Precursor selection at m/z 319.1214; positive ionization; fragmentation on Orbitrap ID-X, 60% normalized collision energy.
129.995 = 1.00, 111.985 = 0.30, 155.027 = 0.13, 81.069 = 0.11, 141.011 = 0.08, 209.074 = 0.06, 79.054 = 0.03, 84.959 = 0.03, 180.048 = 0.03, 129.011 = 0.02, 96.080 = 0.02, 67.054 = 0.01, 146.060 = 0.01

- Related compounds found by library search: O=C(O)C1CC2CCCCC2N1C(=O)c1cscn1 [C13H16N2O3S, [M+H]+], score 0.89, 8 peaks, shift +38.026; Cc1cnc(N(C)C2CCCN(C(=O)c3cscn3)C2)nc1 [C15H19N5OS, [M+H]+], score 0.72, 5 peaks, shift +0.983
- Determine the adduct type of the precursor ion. [M+H]+
- Possible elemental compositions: C12H16F2N4O4 (+0.5 ppm), C15H18N4O2S (-2.9 ppm), C15H24ClO3P (-3.3 ppm), C11H20F2O8 (+4.7 ppm); 30 CHNOPSFCl formulas within 5 ppm
- Molecular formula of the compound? C15H18N4O2S
- Key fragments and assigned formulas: 209.074 C10H13N2OS+; 155.027 C6H7N2OS+; 141.011 C5H5N2OS+; 111.985 C4H2NOS+; 81.069 C6H9+
- Please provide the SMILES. Cc1cnc(OCC2CCCN(C(=O)c3cscn3)C2)nc1
